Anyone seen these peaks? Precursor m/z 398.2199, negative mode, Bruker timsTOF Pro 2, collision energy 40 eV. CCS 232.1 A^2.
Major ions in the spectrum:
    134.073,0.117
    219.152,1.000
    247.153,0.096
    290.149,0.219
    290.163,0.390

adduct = [M-H]-
formula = C21H29N5O3
smiles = CC(C)(C)C(=O)N1CCC(c2n[nH]c(CNC(=O)OCc3ccccc3)n2)CC1
